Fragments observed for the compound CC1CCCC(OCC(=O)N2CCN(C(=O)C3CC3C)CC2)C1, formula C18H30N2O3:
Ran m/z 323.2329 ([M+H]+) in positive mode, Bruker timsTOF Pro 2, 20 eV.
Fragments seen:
Strong: 227.140 [C11H19N2O3+] | Medium: 83.050 [C5H7O+] 97.102 [C7H13+] 145.098 [C6H13N2O2+] | Weak: 87.092 [C4H11N2+] 141.055 323.234 [C18H31N2O3+]
CCS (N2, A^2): 189.5
